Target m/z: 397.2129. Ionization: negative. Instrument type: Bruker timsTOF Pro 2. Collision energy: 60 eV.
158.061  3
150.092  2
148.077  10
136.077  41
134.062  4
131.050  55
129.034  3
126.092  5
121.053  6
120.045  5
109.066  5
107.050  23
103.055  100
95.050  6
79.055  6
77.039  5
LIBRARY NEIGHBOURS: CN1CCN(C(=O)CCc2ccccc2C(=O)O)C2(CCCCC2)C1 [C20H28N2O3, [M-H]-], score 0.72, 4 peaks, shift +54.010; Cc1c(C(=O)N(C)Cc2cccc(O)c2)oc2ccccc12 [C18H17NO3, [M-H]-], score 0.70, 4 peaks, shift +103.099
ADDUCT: [M-H]-
FORMULA: C23H30N2O4
GROUPS: carboxylic acid; amide; benzene ring; piperidine
NAME: 2-{3-oxo-3-[1-(piperidine-1-carbonyl)-6-azaspiro[2.5]octan-6-yl]propyl}benzoic acid
SMILES: O=C(O)c1ccccc1CCC(=O)N1CCC2(CC1)CC2C(=O)N1CCCCC1
